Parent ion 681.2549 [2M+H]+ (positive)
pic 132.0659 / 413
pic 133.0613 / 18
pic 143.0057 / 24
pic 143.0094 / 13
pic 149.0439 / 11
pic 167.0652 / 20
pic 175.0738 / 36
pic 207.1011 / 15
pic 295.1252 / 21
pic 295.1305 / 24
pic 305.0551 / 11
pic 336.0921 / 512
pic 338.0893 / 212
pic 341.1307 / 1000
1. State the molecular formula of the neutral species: C16H18F2N2O4
2. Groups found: carboxylic acid; urea; benzene ring; morpholine; aryl fluoride
3. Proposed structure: c1(C2CC(NC(=O)N3CCOC(C(=O)O)C3)C2)cc(F)cc(F)c1
4. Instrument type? Bruker timsTOF Pro 2
5. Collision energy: 40 eV
6. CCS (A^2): 240.4
